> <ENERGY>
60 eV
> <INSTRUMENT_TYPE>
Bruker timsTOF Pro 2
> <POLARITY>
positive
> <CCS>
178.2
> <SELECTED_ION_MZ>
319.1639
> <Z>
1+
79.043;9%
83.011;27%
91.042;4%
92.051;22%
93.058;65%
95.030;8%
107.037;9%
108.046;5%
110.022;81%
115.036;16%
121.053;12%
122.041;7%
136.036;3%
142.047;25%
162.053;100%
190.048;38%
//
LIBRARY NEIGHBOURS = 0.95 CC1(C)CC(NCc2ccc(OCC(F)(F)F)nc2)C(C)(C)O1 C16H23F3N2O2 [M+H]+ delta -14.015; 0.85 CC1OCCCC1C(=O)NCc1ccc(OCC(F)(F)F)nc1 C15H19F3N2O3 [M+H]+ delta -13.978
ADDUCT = [M+H]+
NEUTRAL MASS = 318.1555
FORMULA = C15H21F3N2O2
SMILES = CC(NCc1ccc(OCC(F)(F)F)nc1)C1CCCCO1
